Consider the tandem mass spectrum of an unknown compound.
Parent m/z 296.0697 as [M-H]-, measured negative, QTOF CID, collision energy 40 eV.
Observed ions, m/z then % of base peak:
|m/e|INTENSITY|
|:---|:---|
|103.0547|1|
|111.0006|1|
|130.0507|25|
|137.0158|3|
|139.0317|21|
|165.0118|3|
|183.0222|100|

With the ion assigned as [M-H]-, the free molecule has mass 296.0697 + 1.0073 = 297.0770.
10 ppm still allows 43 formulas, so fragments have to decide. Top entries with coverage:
C14H16ClNO4 +0.6 ppm, 100%
C13H16NO5P +1.2 ppm, 100%
C12H12FN3O5 +3.0 ppm, 100%
Fragment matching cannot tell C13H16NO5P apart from C14H16ClNO4; the correct formula is C14H16ClNO4 (+0.6 ppm, RDBE 7).
Can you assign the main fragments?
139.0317 C8H8Cl-, loss of C6H7NO4
137.0158 C8H6Cl-, loss of C6H9NO4
130.0507 C5H8NO3-, loss of C9H7ClO
Structural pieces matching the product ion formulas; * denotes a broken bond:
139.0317 *CCc1ccc(Cl)cc1
137.0158 *CCc1ccc(Cl)cc1
130.0507 *N1CCOCC1C(=O)O
All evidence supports C14H16ClNO4 with the connectivity O=C(O)C1COCCN1C(=O)CCc1ccc(Cl)cc1.
